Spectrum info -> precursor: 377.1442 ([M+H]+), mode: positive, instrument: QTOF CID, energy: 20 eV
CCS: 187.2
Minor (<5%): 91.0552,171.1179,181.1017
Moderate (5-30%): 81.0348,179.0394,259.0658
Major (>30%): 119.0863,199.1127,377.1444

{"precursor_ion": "C21H21N4OS+", "fragments": "259.0658 C12H11N4OS+; 179.0394 C7H7N4S+; 119.0863 C9H11+; 81.0348 C5H5O+", "formula": "C21H20N4OS", "groups": "thioether; benzene ring; pyridine; furan", "smiles": "Cc1ccc(CSc2nnc(-c3ccccn3)n2Cc2ccco2)cc1C"}
